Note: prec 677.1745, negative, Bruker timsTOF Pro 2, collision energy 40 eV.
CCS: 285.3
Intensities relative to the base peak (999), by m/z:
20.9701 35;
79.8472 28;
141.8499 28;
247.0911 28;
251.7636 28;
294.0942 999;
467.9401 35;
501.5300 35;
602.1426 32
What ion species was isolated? [2M-H]-. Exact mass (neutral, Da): 339.0907. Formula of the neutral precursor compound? C19H14FNO4. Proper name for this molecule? 2-{[5-(4-fluorophenyl)furan-2-yl]formamido}-2-phenylacetic acid. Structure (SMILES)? O=C(NC(C(=O)O)c1ccccc1)c1ccc(-c2ccc(F)cc2)o1.
